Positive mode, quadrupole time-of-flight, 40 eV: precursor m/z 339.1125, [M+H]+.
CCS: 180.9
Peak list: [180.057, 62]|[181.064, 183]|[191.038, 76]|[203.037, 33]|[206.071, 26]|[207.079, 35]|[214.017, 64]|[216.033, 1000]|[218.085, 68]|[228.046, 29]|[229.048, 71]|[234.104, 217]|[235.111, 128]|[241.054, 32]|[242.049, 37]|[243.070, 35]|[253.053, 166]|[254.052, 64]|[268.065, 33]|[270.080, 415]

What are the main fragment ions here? 270.080 C15H13ClN3+; 253.053 C15H10ClN2+; 235.111 C15H13N3+; 234.104 C15H12N3+; 216.033 C11H7ClN3+
Molecular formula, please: C17H15ClN6
What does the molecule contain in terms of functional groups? aniline nitrogen; nitrile; benzene ring; pyridine; piperidine; aryl chloride
Deduced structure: n1cncn1C1CCN(c2c(C#N)cnc3ccc(Cl)cc23)CC1
